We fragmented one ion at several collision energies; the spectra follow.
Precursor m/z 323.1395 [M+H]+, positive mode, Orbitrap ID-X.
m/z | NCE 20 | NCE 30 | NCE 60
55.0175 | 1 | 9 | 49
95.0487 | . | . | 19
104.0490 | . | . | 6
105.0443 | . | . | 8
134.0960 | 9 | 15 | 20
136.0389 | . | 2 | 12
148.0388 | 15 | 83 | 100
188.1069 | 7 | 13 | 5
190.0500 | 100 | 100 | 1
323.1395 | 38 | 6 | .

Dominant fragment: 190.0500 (C10H8NO3+) at low energy, 148.0388 (C8H6NO2+) at high energy.
Q: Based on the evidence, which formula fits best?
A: C19H18N2O3
Q: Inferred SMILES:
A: c1ccc2c(c1)oc(=O)n2CCC(=O)N1CCc2ccccc2C1
